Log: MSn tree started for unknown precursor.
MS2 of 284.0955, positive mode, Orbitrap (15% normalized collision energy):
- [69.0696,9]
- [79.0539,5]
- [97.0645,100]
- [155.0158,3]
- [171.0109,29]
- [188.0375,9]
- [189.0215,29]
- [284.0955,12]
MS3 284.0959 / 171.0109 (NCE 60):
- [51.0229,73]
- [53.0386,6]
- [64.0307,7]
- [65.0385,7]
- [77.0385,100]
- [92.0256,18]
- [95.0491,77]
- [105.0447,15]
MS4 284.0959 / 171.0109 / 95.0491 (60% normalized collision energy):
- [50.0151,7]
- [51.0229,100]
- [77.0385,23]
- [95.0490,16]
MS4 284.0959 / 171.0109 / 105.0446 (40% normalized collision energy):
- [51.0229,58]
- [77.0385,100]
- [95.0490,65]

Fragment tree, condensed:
C13H18NO4S+, minus C6H11NO gives C7H7O3S+, minus CO2S gives C6H7O+
Q: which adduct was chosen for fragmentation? [M+H]+
Formula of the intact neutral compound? C13H17NO4S
Any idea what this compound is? (1S)-N-(2-methoxybenzenesulfonyl)-2,2-dimethylcyclopropane-1-carboxamide
Write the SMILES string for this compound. COc1ccccc1S(=O)(=O)NC(=O)C1CC1(C)C
